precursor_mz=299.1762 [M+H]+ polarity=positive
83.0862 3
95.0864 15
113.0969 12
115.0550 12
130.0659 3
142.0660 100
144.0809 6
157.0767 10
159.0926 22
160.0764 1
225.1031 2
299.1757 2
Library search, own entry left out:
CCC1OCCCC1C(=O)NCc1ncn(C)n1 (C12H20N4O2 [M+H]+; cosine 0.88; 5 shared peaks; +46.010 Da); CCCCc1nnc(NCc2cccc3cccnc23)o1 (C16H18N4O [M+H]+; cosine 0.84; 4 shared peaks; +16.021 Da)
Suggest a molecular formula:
C18H22N2O2
Fragmentation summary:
159.0926 C10H11N2+; 157.0767 C10H9N2+; 144.0809 C10H10N+; 142.0660 C10H8N+; 130.0659 C9H8N+; 113.0969 C7H13O+; 95.0864 C7H11+; 83.0862 C6H11+
SMILES:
CCC1(C(=O)NCc2cnc3ccccc3c2)CCOCC1
Name:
4-ethyl-N-[(quinolin-3-yl)methyl]oxane-4-carboxamide
MS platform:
Bruker timsTOF Pro 2
Which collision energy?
40 eV
CCS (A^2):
173.8
